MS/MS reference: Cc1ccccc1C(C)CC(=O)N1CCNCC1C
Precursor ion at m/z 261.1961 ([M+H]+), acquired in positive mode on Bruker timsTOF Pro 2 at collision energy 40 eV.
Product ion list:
strong (>30%): 119.0859 101.1077
medium (5-30%): 91.0545 84.0813 117.0701 105.0698
weak (<5%): 104.0619 103.0542 99.0924 77.0391
CCS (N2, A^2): 158.8
